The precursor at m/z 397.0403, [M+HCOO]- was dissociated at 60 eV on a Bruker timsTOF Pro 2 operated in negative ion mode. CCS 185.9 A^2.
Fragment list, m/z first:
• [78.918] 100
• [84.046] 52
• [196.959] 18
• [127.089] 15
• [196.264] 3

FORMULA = C15H17BrN2O3
SMILES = CNC(=O)C1CCN(C(=O)C2COc3ccc(Br)cc32)C1
